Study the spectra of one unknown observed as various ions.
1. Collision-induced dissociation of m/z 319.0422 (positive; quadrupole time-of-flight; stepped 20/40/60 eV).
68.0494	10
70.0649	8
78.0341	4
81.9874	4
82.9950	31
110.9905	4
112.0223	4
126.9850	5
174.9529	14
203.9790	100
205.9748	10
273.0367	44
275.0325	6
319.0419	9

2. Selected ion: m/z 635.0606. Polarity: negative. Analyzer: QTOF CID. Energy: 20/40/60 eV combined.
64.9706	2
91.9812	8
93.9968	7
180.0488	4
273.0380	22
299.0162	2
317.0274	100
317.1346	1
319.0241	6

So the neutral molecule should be 318.0349 from 319.0422 as [M+H]+, 318.0339 from 635.0606 as [2M-H]-.
FORMULA	C11H14N2O5S2
FRAGMENTS	from the [2M-H]- precursor, 317.0274 C11H13N2O5S2-, 180.0488 C9H10NOS-, 93.9968 CH4NO2S-, 91.9812 CH2NO2S-
SMILES	CNS(=O)(=O)c1csc(C(=O)N2CCCC2C(=O)O)c1
NAME	(2R)-1-[4-(methylsulfamoyl)thiophene-2-carbonyl]pyrrolidine-2-carboxylic acid
